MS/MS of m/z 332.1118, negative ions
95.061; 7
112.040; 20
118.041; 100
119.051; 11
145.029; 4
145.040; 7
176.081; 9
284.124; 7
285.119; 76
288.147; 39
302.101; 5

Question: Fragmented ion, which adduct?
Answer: [M-H]-
Question: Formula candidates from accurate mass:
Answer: C15H18F3NO4 (+0.9 ppm), C8H18F3N7O2S (-1.2 ppm), C18H20FNO2S (-2.4 ppm), C17H19NO6 (-6.5 ppm), C21H16FNO2 (+7.7 ppm); 61 CHNOPSFCl formulas within 10 ppm
Question: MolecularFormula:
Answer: C15H18F3NO4
Question: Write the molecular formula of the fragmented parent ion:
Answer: C15H17F3NO4-
Question: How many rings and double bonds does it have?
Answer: 6
Question: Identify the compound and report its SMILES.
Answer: O=C(NC(CO)c1ccccc1C(F)(F)F)C1(O)CCOCC1
Question: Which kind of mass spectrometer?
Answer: Bruker timsTOF Pro 2
Question: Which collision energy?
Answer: stepped 20/40/60 eV
Question: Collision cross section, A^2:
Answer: 190.4
